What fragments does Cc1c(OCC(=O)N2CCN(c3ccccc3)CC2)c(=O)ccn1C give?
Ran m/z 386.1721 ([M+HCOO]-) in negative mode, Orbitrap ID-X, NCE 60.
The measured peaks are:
STRONG (> 30 %)	146.0604 [C9H8NO-]
MEDIUM (5–30 %)	274.1917 190.0499 [C10H8NO3-] 92.0500 [C6H6N-] 66.0343 [C4H4N-]
